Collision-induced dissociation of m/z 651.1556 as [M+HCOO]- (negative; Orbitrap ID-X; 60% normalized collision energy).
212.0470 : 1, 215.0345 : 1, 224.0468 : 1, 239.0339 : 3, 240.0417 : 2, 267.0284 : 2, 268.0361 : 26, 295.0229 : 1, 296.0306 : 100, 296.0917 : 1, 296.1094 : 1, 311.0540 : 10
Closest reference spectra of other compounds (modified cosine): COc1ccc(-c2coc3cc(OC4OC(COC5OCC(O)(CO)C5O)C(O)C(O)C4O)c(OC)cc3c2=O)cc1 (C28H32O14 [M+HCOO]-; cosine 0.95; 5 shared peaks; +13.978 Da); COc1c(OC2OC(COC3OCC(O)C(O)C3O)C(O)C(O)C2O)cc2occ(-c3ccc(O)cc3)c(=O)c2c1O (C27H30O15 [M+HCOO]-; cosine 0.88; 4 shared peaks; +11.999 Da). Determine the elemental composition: C28H30O15. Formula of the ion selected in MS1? C29H31O17-. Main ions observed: 311.0540 C17H11O6-; 296.0306 C16H8O6-; 268.0361 C15H8O5-. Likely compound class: Isoflavonoids / Isoflavonoid O-glycosides. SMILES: COc1cc2c(=O)c(-c3ccc4c(c3)OCO4)coc2cc1OC1OC(COC2OCC(O)(CO)C2O)C(O)C(O)C1O.
